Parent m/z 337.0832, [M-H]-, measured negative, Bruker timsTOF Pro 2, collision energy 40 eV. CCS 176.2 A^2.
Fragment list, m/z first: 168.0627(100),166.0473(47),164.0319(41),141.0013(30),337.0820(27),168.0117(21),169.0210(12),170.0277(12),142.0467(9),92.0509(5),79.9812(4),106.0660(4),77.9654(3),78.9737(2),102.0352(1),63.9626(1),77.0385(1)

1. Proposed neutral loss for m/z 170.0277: C9H7F2N
2. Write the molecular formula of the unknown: C16H16F2N2O2S
3. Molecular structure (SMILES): C(c1ccccc1S(N)(=O)=O)N1CCCc2cc(F)c(F)cc21
4. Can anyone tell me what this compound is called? 2-[(6,7-difluoro-1,2,3,4-tetrahydroquinolin-1-yl)methyl]benzene-1-sulfonamide
